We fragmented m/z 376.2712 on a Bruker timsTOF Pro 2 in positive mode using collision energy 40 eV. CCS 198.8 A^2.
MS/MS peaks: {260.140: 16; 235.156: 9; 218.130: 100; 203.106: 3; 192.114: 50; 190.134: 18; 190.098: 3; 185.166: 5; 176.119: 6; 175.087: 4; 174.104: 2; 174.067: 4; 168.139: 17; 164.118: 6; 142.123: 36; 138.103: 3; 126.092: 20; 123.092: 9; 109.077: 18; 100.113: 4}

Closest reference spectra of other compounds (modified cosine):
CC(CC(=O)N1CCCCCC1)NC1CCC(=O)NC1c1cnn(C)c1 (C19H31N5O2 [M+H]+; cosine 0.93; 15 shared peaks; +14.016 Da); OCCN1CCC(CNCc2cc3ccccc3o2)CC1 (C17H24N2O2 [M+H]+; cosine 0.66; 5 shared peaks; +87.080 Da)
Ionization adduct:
[M+H]+
Neutral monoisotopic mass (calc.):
375.2634
So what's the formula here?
C20H33N5O2
Q: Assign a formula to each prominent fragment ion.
218.130 C12H16N3O+; 192.114 C10H14N3O+; 142.123 C8H16NO+; 126.092 C7H12NO+; 109.077 C6H9N2+
Please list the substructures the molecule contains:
amide, lactam, secondary amine, pyrazole
Best-matching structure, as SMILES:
CCn1cc(C2NC(=O)CCC2NC(C)CC(=O)N2CCCCCC2)cn1
